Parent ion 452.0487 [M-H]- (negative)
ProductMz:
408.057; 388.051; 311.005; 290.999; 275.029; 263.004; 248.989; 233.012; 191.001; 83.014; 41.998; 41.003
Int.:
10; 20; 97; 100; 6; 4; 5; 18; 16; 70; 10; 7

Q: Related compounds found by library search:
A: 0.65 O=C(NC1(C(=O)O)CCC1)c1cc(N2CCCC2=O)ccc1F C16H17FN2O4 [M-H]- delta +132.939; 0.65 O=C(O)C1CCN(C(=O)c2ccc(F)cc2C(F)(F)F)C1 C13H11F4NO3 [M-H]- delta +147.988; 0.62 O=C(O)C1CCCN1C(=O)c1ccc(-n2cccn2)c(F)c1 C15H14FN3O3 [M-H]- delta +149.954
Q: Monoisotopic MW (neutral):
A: 453.0561
Q: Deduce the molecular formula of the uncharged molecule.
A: C19H17ClFN3O5S
Q: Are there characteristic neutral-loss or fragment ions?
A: 41.998 = cyanate
Q: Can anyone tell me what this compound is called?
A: Flucloxacillin
Q: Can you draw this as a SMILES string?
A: N(C(=O)c1c(-c2c(F)cccc2Cl)noc1C)C1C(=O)N2C1SC(C)(C)C2C(=O)O
Q: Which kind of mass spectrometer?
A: Orbitrap ID-X, MSn scans merged into one pseudo-MS2
Q: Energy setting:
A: NCE 15/20/40/60 merged
